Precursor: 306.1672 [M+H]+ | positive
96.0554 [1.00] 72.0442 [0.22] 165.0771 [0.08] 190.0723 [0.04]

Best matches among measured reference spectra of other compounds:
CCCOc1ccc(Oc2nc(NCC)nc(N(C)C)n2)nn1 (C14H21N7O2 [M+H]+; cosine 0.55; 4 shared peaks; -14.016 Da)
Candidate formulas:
C13H19N7O2 (-0.3 ppm), C13H27N3OS2 (+1.2 ppm), C8H22F3N7S (-3.4 ppm), C10H20FN7O3 (-4.1 ppm), C12H23F4NO3 (-4.9 ppm); 11 CHNOPSFCl formulas within 5 ppm
Anyone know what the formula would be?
C13H19N7O2
Please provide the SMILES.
CCOc1ccc(Oc2nc(N(C)C)nc(N(C)C)n2)nn1
Instrument:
Orbitrap ID-X
Which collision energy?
NCE 60
